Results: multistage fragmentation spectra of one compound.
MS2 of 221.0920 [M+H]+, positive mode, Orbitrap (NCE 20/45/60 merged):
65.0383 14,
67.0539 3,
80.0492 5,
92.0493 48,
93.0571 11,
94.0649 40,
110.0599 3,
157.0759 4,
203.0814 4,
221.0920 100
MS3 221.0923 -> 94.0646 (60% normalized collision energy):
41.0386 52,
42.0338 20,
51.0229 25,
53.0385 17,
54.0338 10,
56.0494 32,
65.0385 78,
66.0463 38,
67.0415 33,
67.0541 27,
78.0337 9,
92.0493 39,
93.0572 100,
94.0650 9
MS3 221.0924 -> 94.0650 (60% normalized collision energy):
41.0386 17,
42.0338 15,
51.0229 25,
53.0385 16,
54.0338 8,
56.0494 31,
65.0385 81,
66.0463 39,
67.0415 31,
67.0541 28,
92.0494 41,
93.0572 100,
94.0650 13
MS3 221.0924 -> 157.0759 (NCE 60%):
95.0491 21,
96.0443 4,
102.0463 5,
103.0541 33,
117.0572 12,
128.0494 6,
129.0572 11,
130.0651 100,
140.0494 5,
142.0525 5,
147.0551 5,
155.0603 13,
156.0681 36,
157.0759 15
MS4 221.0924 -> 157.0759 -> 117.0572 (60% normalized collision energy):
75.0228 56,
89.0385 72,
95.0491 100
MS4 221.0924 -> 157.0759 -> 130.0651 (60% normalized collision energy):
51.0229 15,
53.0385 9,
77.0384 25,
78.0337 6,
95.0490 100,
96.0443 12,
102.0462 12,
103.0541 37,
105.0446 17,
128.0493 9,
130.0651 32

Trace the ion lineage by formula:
C11H13N2O3+ -(C5H5NO3)-> C6H8N+
C11H13N2O3+ -(C5H5NO3)-> C6H8N+
C11H13N2O3+ -(CH4O3)-> C10H9N2+ -(C2H2N)-> C8H7N+
C11H13N2O3+ -(CH4O3)-> C10H9N2+ -(CHN)-> C9H8N+
{"formula": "C11H12N2O3", "smiles": "O=C(O)C1CC(=O)N(Cc2cccnc2)C1"}
